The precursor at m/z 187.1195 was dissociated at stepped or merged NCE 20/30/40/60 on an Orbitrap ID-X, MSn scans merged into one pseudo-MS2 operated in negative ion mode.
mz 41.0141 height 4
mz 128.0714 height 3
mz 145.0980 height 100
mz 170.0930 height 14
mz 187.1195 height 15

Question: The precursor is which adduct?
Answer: [M-H]-
Question: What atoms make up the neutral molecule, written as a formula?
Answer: C7H16N4O2
Question: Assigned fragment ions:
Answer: 170.0930 C7H12N3O2-; 41.0141 CHN2-
Question: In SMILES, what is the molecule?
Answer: NC(N)=NCCCCC(N)C(=O)O
Question: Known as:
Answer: L-Homoarginine
Question: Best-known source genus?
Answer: Lathyrus
